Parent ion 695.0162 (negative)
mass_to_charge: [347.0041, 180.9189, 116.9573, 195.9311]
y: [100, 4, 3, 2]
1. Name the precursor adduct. [2M-H]-
2. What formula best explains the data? C11H13ClN4O3S2
3. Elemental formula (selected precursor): C22H25Cl2N8O6S4-
4. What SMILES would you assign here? O=c1nc(C2CCN(S(=O)(=O)c3sccc3Cl)CC2)[nH][nH]1
5. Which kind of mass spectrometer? Bruker timsTOF Pro 2
6. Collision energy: 40 eV
7. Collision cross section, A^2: 233.7
